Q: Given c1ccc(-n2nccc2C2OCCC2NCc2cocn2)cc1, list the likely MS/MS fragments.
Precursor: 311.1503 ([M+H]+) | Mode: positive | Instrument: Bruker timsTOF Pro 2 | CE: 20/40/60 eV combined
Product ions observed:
mz           intensity    annotation
--------------------------------------
130.066      420
145.077      171          C9H9N2+
157.077      419          C10H9N2+
167.075      622          C12H9N+
168.081      774          C12H10N+
175.087      168          C10H11N2O+
183.092      270          C12H11N2+
195.092      524          C13H11N2+
199.111      261
210.103      301          C13H12N3+
211.111      548
213.103      531          C13H13N2O+
281.140      850          C16H17N4O+
293.141      1000         C17H17N4O+
311.151      281          C17H19N4O2+
Ion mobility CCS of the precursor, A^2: 168.6
